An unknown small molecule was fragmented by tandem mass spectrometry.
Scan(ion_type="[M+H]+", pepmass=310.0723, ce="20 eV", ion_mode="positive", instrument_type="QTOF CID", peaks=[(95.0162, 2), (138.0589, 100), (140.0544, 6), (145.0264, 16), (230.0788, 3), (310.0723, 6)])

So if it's [M+H]+, the molecule itself is 310.0723 - 1.0073 = 309.0650 Da.
Of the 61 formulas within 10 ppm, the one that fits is C12H14F3NO3S (+1.2 ppm, RDBE 5).
Assigned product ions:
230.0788 C11H11F3NO+, loss of CH4O2S
145.0264 C7H4F3+, loss of C5H11NO3S
138.0589 C4H12NO2S+, loss of C8H3F3O
Portions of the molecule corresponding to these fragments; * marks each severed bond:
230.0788 *CCN(C)C(=O)Cc1cc(F)c(F)cc1F
145.0264 *Cc1cc(F)c(F)cc1F
138.0589 *N(C)CCS(C)(=O)=O
Match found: C12H14F3NO3S / CN(CCS(C)(=O)=O)C(=O)Cc1cc(F)c(F)cc1F
